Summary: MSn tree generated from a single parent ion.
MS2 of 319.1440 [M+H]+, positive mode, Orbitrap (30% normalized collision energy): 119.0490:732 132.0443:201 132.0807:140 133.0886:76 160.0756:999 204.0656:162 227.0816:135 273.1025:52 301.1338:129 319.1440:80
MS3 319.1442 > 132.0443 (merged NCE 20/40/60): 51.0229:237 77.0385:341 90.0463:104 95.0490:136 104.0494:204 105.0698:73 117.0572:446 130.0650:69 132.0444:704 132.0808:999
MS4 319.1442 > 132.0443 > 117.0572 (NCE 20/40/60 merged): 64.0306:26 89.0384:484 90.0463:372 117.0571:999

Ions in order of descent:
C20H19N2O2+ -(C12H13NO)-> C8H6NO+
{"formula": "C20H18N2O2", "smiles": "c1cccc2c1N(C(=O)c1cc(-c3ccc(C)cc3)on1)CCC2"}
